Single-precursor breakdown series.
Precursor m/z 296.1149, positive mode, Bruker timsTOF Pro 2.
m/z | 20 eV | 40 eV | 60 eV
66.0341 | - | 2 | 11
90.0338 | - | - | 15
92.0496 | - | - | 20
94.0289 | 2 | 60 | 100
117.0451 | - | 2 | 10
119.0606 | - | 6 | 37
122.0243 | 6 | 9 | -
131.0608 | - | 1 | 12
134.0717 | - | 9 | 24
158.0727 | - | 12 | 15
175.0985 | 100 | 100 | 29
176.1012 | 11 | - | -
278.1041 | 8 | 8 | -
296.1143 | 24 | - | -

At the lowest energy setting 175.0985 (C9H11N4+) is the base peak; at the highest, 94.0289 (C5H4NO+) is.
- Determine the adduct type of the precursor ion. [M+H]+
- Formula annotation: C15H13N5O2
- Output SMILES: Cn1cnc(-c2cccc(NC(=O)c3ncccc3O)c2)n1
